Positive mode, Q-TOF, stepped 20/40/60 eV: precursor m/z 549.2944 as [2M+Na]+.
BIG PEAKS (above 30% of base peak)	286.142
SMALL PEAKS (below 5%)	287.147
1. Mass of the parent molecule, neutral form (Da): 263.1521
2. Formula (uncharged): C15H21NO3
3. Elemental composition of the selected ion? C30H42N2NaO6+
4. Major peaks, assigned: 286.142 C15H21NNaO3+
